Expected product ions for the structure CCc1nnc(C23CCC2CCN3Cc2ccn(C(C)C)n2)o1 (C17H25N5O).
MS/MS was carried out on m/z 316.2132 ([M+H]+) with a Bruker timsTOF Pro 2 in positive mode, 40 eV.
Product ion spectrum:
218.166 = 19
176.119 = 3
123.092 = 100
122.072 = 2
81.045 = 57
